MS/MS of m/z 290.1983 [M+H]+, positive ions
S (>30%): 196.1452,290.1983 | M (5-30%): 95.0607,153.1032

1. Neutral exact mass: 289.1903
2. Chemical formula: C15H23N5O
3. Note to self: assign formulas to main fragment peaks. 196.1452 C10H18N3O+, 153.1032 C8H13N2O+, 95.0607 C5H7N2+
4. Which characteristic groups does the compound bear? tertiary amine, piperidine, pyrazole
5. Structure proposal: CCc1nnc(C2CCCN(CCc3cn[nH]c3)C2C)o1
6. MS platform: Bruker timsTOF Pro 2
7. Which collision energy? 20 eV
8. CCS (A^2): 173.2
